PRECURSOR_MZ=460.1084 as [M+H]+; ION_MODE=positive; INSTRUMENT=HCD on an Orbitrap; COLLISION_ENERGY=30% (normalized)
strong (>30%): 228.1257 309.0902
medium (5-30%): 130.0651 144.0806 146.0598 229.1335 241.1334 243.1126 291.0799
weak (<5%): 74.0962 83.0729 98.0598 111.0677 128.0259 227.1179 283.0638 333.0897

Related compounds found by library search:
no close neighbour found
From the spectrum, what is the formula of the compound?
C22H22ClN3O4S
Note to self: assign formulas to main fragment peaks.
333.0897 C16H17N2O4S+; 291.0799 C14H15N2O3S+; 229.1335 C14H17N2O+; 130.0651 C9H8N+; 128.0259 C6H7ClN+
Structure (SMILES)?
O=C(CS(=O)(=O)c1cn(CC(=O)N2CCCC2)c2ccccc12)Nc1cccc(Cl)c1
